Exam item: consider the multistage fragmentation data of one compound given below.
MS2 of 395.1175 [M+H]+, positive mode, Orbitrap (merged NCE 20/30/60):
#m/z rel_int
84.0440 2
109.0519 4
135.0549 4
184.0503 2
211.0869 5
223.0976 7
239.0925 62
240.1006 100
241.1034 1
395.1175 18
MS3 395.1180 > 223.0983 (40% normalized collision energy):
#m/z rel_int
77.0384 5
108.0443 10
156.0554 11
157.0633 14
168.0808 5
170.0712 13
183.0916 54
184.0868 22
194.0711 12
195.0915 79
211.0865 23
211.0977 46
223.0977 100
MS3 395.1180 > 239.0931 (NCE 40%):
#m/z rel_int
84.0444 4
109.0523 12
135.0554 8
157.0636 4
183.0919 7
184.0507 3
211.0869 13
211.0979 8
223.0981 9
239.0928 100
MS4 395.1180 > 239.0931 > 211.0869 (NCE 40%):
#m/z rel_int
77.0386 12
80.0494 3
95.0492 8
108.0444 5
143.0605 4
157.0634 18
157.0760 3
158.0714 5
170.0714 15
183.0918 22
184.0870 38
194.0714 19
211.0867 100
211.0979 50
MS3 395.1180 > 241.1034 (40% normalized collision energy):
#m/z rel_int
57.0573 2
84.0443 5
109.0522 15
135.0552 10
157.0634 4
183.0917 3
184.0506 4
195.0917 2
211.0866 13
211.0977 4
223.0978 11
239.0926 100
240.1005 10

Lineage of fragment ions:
C20H19N4O3S+ -(C7H8O3S)-> C13H11N4+
C20H19N4O3S+ -(C7H8O2S)-> C13H11N4O+ -(N2)-> C13H11N2O+
Q: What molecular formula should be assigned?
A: C20H18N4O3S
Q: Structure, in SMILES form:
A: Cc1ccc(S(=O)(=O)c2c(Nc3ccccc3)[nH]n3c(=O)cc(C)nc23)cc1
